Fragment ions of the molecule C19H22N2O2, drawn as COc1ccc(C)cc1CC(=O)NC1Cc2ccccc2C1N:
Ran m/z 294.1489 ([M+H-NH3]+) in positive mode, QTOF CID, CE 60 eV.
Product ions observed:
5 to 30%: [89.039 [C7H5+], 90.048 [C7H6+], 91.055 [C7H7+], 130.066 [C9H8N+], 131.073 [C9H9N+]]
over 30%: [77.040 [C6H5+], 79.055 [C6H7+], 103.055 [C8H7+], 105.071 [C8H9+], 115.055 [C9H7+], 117.058 [C8H7N+], 132.081 [C9H10N+]]
